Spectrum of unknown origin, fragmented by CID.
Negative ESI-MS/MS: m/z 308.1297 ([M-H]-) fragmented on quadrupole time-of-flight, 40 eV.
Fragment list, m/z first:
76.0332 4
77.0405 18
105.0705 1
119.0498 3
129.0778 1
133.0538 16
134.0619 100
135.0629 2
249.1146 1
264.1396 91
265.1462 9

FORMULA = C19H19NO3
GROUPS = carboxylic acid; amide; benzene ring
SMILES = CN(C(=O)c1ccc(C(=O)O)cc1)C1CCc2ccccc2C1
